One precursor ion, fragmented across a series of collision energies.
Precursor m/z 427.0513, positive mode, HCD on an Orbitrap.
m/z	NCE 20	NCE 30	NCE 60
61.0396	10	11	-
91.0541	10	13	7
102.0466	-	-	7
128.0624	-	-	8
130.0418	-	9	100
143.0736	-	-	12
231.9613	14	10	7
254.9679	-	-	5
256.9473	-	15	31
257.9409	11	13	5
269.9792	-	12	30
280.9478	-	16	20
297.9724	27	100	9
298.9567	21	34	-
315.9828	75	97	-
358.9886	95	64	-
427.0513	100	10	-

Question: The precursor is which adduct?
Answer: [M+H]+
Question: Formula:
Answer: C17H19IN2O3
Question: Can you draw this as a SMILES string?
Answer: CC1=C(C(=O)OC2CCCC2)C(c2cccc(I)c2)NC(=O)N1
Question: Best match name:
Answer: cyclopentyl 4-(3-iodophenyl)-6-methyl-2-oxo-1,2,3,4-tetrahydropyrimidine-5-carboxylate
